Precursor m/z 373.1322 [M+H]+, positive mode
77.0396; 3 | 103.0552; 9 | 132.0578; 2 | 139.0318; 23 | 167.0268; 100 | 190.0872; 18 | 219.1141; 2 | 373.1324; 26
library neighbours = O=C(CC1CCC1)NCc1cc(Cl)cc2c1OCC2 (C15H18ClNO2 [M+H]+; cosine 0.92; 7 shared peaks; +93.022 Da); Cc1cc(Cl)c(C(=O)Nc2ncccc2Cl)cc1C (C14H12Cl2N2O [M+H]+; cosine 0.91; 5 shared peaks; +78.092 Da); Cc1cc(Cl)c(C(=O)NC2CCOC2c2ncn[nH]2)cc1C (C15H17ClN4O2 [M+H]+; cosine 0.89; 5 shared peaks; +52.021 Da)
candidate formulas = C13H27Cl2N4O2P (+0.1 ppm), C20H21ClN2O3 (+2.3 ppm), C12H26Cl2N6OS (-4.5 ppm), C15H27ClFO5P (-5.2 ppm), C23H17FN2O2 (-6.7 ppm); 113 CHNOPSFCl formulas within 10 ppm
formula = C20H21ClN2O3
diagnostic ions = 77.0396 = phenyl
smiles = O=C(NCc1cc(Cl)cc2c1OCC2)c1cc2c([nH]c1=O)CCCCC2
instrument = Bruker timsTOF Pro 2
collision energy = stepped 20/40/60 eV
ccs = 193.4
